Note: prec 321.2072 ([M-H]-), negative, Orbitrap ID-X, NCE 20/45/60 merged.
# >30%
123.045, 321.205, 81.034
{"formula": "C19H30O4", "precursor_ion": "C19H29O4-", "class": "Lipids and lipid-like molecules > Fatty Acyls > Fatty alcohols", "smiles": "OC(C)CCCCCCCCCC(=O)Cc1cc(O)cc(O)c1"}
